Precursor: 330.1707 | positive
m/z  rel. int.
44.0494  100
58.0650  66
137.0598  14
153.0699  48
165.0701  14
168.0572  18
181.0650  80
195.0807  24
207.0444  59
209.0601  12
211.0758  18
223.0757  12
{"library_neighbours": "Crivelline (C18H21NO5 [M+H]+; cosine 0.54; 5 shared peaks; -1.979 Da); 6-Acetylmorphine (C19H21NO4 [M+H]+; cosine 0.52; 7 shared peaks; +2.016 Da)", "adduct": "[M+H]+", "formula": "C19H23NO4", "precursor_ion": "C19H24NO4+", "fragments": "181.0650 C13H9O+; 58.0650 C3H8N+; 44.0494 C2H6N+", "class": "Morphinans", "smiles": "COC1=CC2C3Cc4ccc(OC)c(O)c4C2(CCN3C)CC1=O", "name": "Sinomenine", "instrument": "Orbitrap ID-X", "collision_energy": "NCE 60%"}
